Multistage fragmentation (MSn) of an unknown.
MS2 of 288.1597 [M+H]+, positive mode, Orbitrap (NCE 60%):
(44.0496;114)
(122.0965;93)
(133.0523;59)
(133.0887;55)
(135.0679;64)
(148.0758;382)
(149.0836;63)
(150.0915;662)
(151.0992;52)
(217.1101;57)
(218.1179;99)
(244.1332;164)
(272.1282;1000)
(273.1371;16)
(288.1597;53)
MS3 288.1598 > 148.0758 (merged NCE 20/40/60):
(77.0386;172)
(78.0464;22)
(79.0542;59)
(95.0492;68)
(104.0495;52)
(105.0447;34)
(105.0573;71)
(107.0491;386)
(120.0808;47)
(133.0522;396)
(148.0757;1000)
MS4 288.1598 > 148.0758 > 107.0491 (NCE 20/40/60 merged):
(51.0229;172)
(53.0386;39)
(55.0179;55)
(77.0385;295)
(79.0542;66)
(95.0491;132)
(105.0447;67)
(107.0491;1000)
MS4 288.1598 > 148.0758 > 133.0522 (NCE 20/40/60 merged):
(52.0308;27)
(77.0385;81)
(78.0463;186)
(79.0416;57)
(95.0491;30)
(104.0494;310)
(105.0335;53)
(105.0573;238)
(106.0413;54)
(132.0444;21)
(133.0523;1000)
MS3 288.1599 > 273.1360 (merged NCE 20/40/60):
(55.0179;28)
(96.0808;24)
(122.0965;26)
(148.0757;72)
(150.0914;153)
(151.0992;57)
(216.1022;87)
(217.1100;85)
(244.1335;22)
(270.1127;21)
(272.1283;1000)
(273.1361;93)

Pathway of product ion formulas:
C17H22NO3+ -(C8H12O2)-> C9H10NO+ -(C2H3N)-> C7H7O+
C17H22NO3+ -(C8H12O2)-> C9H10NO+ -(CH3)-> C8H7NO+
C17H22NO3+ -(CH3)-> C16H19NO3+
Question: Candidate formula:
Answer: C17H21NO3
Question: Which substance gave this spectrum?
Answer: D7-Mesembrenone
Question: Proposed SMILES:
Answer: COc1ccc(C23CCC(=O)C=C2N(C)CC3)cc1OC
